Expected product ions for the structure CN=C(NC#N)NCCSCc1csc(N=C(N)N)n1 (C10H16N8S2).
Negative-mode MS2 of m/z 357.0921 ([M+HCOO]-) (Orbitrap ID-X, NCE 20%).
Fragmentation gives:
<peaks>
97.0518 0.028
111.0019 0.438
123.0672 0.059
144.9896 0.039
155.0393 0.307
157.0549 0.144
187.0112 0.034
269.0638 1.000
311.0854 0.718
</peaks>
